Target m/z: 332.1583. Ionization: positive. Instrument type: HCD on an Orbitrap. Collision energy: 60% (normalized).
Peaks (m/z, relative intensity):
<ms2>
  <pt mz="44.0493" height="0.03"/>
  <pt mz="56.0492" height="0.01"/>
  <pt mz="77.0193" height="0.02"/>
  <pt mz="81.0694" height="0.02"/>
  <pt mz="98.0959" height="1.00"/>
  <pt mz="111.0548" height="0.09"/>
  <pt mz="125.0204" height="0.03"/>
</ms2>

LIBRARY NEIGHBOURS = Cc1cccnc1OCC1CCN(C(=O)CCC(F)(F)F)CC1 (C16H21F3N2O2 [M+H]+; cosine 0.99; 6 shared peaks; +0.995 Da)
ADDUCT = [M+H]+
NEUTRAL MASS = 331.1508
CANDIDATE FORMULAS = C15H20F3N3O2 (+0.8 ppm), C8H20F3N9S (-1.3 ppm), C20H23ClFN (+2.2 ppm); 23 CHNOPSFCl formulas within 5 ppm
FORMULA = C15H20F3N3O2
GROUPS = amide, piperidine, trifluoromethyl
SMILES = Cc1ccc(OCC2CCN(C(=O)CCC(F)(F)F)CC2)nn1
